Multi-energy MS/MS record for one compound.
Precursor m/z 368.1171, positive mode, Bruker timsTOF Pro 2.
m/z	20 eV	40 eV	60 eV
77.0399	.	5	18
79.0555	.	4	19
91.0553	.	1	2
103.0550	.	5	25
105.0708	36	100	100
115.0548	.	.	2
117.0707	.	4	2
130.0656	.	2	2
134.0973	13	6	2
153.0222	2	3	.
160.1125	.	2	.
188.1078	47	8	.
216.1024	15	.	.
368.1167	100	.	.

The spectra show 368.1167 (C20H19ClN3O2+) as the strongest signal at low energy, with 105.0708 (C8H9+) taking its place at high energy.
{"adduct": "[M+H]+", "fragments": "188.1078 C12H14NO+; 134.0973 C9H12N+; 105.0708 C8H9+; 103.0550 C8H7+; 79.0555 C6H7+; 77.0399 C6H5+", "formula": "C20H18ClN3O2", "smiles": "O=C1CC(c2nc(-c3ccccc3Cl)no2)CN1CCc1ccccc1"}
